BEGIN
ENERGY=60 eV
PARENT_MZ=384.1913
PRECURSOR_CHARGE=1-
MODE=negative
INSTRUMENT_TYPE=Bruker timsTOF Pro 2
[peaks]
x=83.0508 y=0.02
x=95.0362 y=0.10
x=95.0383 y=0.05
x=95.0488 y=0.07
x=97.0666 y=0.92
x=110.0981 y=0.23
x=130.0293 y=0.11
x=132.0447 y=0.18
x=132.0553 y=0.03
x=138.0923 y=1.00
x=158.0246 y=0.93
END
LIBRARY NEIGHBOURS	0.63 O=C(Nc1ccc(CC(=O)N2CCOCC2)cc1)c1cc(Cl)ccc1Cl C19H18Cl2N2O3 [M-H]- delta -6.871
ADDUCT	[M-H]-
NEUTRAL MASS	385.2002
FORMULA	C21H27N3O4
RDBE	10
SMILES	Cc1nc(CC(C)C)oc1C(=O)Nc1ccc(CC(=O)N2CCOCC2)cc1
